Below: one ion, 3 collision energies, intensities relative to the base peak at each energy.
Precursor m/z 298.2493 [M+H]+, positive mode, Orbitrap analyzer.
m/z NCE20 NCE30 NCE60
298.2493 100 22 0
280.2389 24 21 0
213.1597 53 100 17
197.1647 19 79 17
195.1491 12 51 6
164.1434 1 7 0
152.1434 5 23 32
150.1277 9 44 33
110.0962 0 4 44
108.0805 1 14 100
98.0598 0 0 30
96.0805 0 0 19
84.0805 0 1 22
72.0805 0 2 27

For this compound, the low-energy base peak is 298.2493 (C16H32N3O2+) and the high-energy base peak is 108.0805 (C7H10N+).
Question: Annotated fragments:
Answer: 280.2389 C16H30N3O+, 213.1597 C11H21N2O2+, 197.1647 C11H21N2O+, 195.1491 C11H19N2O+, 152.1434 C10H18N+, 150.1277 C10H16N+, 110.0962 C7H12N+, 108.0805 C7H10N+
Question: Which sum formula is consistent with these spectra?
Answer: C16H31N3O2
Question: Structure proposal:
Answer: CC(C)NC(=O)CN1CCC(O)(CN2CCCCC2)CC1
